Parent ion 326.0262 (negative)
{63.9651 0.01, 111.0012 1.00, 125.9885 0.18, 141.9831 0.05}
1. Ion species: [M-H]-
2. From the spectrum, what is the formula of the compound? C14H14ClNO4S
3. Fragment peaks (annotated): 111.0012 C6H4Cl-
4. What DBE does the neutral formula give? 8
5. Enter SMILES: COc1ccc(S(=O)(=O)Nc2c(C)cccc2O)cc1Cl
6. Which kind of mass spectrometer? Bruker timsTOF Pro 2
7. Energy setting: 60 eV
8. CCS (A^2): 168.3
